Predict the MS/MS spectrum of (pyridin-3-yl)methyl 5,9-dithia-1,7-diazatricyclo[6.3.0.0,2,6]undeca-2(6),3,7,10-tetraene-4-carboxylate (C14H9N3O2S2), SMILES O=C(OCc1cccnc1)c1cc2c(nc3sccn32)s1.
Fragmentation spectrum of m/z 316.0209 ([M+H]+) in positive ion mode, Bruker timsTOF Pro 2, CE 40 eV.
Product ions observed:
strong (>30%): 92.0506 [C6H6N+] 206.9692 [C8H3N2OS2+] 223.9716 [C8H4N2O2S2+]
medium (5-30%): 110.0612 [C6H8NO+] 133.0659 178.9743 [C7H3N2S2+] 179.9817 [C7H4N2S2+] 316.0220 [C14H10N3O2S2+]
